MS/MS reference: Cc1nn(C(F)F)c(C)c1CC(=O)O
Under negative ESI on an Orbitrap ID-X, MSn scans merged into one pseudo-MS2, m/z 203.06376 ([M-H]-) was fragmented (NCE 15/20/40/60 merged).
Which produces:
m/z  height  ion
203.06349  10.7  C8H9F2N2O2-
159.07365  50.1  C7H9F2N2-
153.04670  2.2  C7H6FN2O-
139.06740  40.1  C7H8FN2-
119.06121  23.7  C7H7N2-
109.07692  100.0  C6H9N2-
91.05509  3.6
78.03452  4.6  C5H4N-
